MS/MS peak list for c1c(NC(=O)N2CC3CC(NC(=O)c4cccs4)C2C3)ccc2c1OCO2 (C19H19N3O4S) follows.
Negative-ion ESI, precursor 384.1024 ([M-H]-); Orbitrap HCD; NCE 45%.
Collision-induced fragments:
dominant [above 30% of base peak] | 41.9983 [CNO-], 136.0405 [C7H6NO2-]
intermediate [5-30%] | 65.9983, 82.9959 [C4H3S-], 95.0138, 107.0377 [C6H5NO-], 108.0455 [C6H6NO-], 134.0248 [C7H4NO2-], 152.0353 [C7H6NO3-]
minor [below 5%] | 126.0022 [C5H4NOS-], 221.0749 [C11H13N2OS-]
